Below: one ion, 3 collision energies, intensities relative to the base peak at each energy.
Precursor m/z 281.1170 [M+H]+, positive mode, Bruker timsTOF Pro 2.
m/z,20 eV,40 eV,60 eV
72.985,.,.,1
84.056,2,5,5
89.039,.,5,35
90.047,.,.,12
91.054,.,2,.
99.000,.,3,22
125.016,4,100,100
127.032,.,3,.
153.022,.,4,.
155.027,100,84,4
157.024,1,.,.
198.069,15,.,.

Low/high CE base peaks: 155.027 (C8H8ClO+) / 125.016 (C7H6Cl+).
{"fragments": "198.069 C10H13ClNO+; 155.027 C8H8ClO+; 125.016 C7H6Cl+; 99.000 C5H4Cl+; 90.047 C7H6+; 89.039 C7H5+", "formula": "C13H17ClN4O", "smiles": "COc1cc(Cl)ccc1CNC(C)c1ncnn1C"}
